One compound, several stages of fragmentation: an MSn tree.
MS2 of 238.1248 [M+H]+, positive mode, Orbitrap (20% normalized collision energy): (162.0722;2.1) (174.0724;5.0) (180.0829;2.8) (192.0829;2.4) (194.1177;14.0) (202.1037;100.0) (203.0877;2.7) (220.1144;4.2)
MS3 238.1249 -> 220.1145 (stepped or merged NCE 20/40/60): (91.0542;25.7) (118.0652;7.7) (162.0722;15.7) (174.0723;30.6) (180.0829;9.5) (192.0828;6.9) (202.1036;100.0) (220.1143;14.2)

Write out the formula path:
C11H17BNO4+ -(H2O)-> C11H15BNO3+
Formula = C11H16BNO4
Class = Phenol ethers
Smiles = C(CO)COc1cccc2c1B(O)OC2CN
Name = Epetraborole
